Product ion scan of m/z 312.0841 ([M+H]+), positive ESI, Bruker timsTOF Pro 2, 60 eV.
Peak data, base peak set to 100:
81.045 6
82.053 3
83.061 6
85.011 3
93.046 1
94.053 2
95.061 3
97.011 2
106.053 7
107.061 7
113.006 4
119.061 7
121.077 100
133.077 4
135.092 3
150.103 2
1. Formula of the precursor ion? C13H18N3O2S2+
2. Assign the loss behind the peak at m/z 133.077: C5H9NO2S2
3. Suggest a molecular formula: C13H17N3O2S2
4. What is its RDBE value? 7
5. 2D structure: Cc1ccc(S(=O)(=O)NCC2CCn3ccnc3C2)s1
6. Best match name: N-({5H,6H,7H,8H-imidazo[1,2-a]pyridin-7-yl}methyl)-5-methylthiophene-2-sulfonamide
